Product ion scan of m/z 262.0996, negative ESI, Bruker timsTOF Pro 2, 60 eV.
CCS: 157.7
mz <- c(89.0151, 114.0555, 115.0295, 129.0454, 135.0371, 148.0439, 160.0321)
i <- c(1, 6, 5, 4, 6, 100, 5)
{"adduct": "[M-H]-", "formula": "C13H14FN3O2", "precursor_ion": "C13H13FN3O2-", "fragments": "148.0439 C8H5FN2-; 135.0371 C7H4FN2-; 114.0555 C5H8NO2-", "rdbe": "8", "smiles": "O=C(O)C1CCCN1Cc1nc2c(F)cccc2[nH]1"}
